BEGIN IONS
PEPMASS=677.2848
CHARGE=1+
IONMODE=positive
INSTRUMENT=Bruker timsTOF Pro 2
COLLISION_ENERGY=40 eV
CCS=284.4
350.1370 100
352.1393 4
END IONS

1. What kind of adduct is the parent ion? [2M+Na]+
2. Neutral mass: 327.1471
3. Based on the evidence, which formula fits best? C19H21NO4
4. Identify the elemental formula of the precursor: C38H42N2NaO8+
